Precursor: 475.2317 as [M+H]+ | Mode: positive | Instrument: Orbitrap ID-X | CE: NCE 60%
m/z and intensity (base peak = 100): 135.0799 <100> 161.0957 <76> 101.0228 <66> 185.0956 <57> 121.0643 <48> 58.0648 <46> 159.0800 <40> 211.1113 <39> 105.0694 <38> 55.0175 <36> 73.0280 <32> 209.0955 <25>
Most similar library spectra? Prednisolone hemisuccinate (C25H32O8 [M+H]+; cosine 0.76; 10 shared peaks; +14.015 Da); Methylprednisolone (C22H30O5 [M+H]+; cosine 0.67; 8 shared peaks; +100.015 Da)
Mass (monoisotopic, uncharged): 474.2254
Which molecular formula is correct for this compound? C26H34O8
Precursor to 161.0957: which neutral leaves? C15H22O7
What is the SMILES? CC1CC2C(C(O)CC3(C)C2CCC3(O)C(=O)COC(=O)CCC(=O)O)C2(C)C=CC(=O)C=C12
Chemical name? Methylprednisolone hemisuccinate
